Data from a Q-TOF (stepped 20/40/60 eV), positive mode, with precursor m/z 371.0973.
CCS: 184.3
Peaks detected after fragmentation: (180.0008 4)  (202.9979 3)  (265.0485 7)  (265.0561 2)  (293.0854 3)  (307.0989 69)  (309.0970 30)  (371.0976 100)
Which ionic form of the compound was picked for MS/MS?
[M+Na]+
Formula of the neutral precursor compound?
C15H22ClFN2O2S
Propose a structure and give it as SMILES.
Clc1ccc(C(NC(=O)NCC(C)S(C)=O)C(C)C)c(F)c1
